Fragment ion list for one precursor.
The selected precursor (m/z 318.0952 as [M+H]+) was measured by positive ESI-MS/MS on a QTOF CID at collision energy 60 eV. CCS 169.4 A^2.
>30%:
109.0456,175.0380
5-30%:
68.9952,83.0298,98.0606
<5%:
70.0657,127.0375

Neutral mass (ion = [M+H]+): 318.0952 - 1.0073 = 317.0879 Da.
Elemental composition C14H14F3NO4 (+1.4 ppm, RDBE 7), picked from 60 formulas within 10 ppm.
Fragment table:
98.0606 C5H8NO+, loss of C9H7F3O3
70.0657 C4H8N+, loss of C10H7F3O4; pyrrolinium (proline/pyrrolidine immonium)
68.9952 CF3+, loss of C13H15NO4
Record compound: 1-{2-[4-(trifluoromethoxy)phenyl]acetyl}pyrrolidine-3-carboxylic acid [C14H14F3NO4] O=C(Cc1ccc(OC(F)(F)F)cc1)N1CCC(C(=O)O)C1
